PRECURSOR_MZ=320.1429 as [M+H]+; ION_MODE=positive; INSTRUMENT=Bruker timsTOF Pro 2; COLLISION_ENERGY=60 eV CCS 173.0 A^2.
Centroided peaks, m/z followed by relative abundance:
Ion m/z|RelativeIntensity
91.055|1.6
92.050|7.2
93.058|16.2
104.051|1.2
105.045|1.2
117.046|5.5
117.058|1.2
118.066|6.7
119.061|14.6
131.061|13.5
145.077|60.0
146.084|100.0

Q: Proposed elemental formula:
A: C16H21N3O2S
Q: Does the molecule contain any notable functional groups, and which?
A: amide, pyridine, imidazole
Q: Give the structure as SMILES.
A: S(=O)(CC(=O)N(CC)C1CC1)Cc1cn2c(C)cccc2n1
